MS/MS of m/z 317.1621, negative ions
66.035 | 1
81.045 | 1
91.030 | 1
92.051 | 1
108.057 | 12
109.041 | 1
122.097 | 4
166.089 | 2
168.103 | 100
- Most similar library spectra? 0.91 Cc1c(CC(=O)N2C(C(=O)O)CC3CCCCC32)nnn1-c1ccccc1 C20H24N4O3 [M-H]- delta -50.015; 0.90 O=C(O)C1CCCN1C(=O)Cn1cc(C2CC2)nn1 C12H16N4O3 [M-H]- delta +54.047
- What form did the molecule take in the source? [M-H]-
- Formulas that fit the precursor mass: C16H22N4O3 (+0.6 ppm), C11H22F4N4O2 (+4.7 ppm), C9H19FN10O2 (+5.4 ppm), C16H25ClF2N2 (+6.1 ppm), C12H18N10O (+9.0 ppm); 23 CHNOPSFCl formulas within 10 ppm
- MolecularFormula: C16H22N4O3
- Can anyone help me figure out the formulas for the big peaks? 168.103 C9H14NO2-, 122.097 C8H12N-, 108.057 C5H6N3-
- Functional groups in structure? carboxylic acid, amide, pyrrolidine
- Inferred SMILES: O=C(O)C1CC2CCCCC2N1C(=O)Cn1cc(C2CC2)nn1
- What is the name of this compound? 1-[2-(4-cyclopropyl-1H-1,2,3-triazol-1-yl)acetyl]-octahydro-1H-indole-2-carboxylic acid
- Instrument: Bruker timsTOF Pro 2
- Energy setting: 60 eV
- Collision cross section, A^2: 182.1
